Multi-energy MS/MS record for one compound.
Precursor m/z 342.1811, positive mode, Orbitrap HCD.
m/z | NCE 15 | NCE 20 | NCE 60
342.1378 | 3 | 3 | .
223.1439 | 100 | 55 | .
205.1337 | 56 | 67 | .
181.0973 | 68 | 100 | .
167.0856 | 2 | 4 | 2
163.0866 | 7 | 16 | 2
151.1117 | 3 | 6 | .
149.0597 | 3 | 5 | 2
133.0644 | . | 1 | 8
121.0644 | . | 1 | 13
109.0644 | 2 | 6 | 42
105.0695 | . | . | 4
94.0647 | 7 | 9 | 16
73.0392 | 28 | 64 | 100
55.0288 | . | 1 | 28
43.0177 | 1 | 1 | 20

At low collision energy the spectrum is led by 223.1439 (C12H19N2O2+); at high energy, 73.0392 (C2H5N2O+) takes over.
Q: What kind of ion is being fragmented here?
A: [M+H]+
Q: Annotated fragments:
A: 223.1439 C12H19N2O2+, 205.1337 C12H17N2O+, 181.0973 C9H13N2O2+, 163.0866 C9H11N2O+, 121.0644 C8H9O+, 109.0644 C7H9O+, 94.0647 C6H8N+, 73.0392 C2H5N2O+
Q: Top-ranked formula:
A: C19H23N3O3
Q: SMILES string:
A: Cc1ccc(C(C)C)c(OCC(=O)NNC(=O)Nc2ccccc2)c1
